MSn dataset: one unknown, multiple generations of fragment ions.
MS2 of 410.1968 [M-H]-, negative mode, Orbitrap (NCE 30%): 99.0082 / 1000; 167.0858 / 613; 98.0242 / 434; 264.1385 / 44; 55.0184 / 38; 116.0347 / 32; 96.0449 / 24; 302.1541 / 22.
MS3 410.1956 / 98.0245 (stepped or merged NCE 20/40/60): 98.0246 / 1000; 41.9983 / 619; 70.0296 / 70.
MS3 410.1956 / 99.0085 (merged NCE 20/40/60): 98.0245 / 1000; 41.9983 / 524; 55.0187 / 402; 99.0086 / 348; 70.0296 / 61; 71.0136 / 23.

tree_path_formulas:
C24H28NO5-, minus C20H24O3 gives C4H4NO2-
C24H28NO5-, minus C20H25NO2 gives C4H3O3-
Determine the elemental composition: C24H29NO5. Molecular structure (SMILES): CCOC(=O)C(C)CC(Cc1ccc(-c2ccccc2)cc1)NC(=O)CCC(=O)O. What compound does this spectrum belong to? Sacubitril.
